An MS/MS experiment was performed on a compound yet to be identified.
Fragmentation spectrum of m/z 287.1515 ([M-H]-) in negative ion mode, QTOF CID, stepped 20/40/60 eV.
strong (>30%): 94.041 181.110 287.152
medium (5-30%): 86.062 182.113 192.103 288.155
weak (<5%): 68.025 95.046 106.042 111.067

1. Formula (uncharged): C15H20N4O2
2. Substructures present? amide, phenol, benzene ring
3. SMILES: CC(NC(=O)C(C)(C)Cc1ccc(O)cc1)c1nc[nH]n1
